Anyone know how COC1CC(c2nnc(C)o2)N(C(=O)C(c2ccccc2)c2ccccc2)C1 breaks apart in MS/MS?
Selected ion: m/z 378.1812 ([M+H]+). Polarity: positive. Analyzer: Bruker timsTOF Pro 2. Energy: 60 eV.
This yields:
| mass | Relative intensity % | annotation |
| :--- | :--- | :--- |
| 68.0501 | 29 | C4H6N+ |
| 85.0401 | 6 | C3H5N2O+ |
| 100.0762 | 17 | C5H10NO+ |
| 128.0621 | 3 |  |
| 141.0704 | 5 |  |
| 151.0549 | 7 |  |
| 152.0623 | 96 |  |
| 165.0701 | 88 | C13H9+ |
| 167.0858 | 100 | C13H11+ |
